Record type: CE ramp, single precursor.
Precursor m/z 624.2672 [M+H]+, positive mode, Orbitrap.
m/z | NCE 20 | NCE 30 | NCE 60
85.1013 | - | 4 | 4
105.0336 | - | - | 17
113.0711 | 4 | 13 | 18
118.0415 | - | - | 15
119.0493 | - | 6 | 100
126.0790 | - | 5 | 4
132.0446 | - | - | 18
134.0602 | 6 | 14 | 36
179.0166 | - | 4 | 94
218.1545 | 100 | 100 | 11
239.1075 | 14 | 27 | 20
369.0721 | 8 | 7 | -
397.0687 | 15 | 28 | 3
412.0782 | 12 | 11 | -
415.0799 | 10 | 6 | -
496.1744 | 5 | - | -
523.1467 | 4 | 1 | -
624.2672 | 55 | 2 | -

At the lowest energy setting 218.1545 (C14H20NO+) is the base peak; at the highest, 119.0493 (C8H7O+) is.
Question: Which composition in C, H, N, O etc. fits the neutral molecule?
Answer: C32H41N5O4S2
Question: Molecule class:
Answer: Benzene and substituted derivatives / Toluenes
Question: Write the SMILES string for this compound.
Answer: COc1cc(C)c(Sc2cnc(NC(=O)c3ccc(CNC(C)C(C)(C)C)cc3)s2)cc1C(=O)N1CCN(C(C)=O)CC1
